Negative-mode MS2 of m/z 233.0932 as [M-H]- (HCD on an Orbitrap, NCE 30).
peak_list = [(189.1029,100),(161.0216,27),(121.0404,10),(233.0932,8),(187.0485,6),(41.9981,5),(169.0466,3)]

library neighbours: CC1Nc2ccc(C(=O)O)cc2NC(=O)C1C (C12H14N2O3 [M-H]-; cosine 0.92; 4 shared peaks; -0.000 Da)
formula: C12H14N2O3
diagnostic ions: 41.9981 = cyanate
rdbe: 7
groups: carboxylic acid; amide; pyridine; piperidine
smiles: O=C(O)C1CCCN(C(=O)c2ccccn2)C1
name: 1-(pyridine-2-carbonyl)piperidine-3-carboxylic acid
